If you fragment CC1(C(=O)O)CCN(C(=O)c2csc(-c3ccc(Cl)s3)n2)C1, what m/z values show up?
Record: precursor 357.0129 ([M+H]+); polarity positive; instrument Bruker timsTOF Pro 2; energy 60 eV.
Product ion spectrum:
128.957, int 24
142.959, int 53
155.968, int 999
164.971, int 30 C7H3NS2+
172.929, int 23
199.940, int 115 C7H3ClNS2+
227.934, int 89 C8H3ClNOS2+
